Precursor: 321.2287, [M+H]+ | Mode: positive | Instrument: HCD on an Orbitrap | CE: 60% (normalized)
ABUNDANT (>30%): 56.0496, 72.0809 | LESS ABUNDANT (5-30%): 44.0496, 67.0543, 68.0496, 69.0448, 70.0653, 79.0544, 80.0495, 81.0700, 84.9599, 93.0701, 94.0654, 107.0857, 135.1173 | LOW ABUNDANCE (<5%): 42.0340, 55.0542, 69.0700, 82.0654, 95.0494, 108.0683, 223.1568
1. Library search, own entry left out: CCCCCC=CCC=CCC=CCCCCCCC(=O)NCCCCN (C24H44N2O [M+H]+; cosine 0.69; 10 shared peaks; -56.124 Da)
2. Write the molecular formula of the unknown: C17H28N4O2
3. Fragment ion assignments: 135.1173 C10H15+; 94.0654 C6H8N+; 93.0701 C7H9+; 81.0700 C6H9+; 79.0544 C6H7+; 72.0809 C4H10N+; 67.0543 C5H7+; 56.0496 C3H6N+
4. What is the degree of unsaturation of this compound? 6
5. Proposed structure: CC(O)c1cn(C2CN(C(=O)CCCC3CCCCC3)C2)nn1
